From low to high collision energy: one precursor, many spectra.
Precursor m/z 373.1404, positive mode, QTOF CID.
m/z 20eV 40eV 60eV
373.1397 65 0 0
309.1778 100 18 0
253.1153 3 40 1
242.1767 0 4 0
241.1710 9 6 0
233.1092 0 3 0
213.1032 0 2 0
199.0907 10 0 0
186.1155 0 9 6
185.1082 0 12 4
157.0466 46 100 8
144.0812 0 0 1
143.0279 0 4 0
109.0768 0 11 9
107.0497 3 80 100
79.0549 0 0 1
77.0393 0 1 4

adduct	[M+H]+
fragments	157.0466 C8H7F2O+
formula	C17H22F2N2O3S
smiles	CCCCn1c(S(=O)(=O)Cc2ccc(OC(F)F)cc2)nc(C)c1C
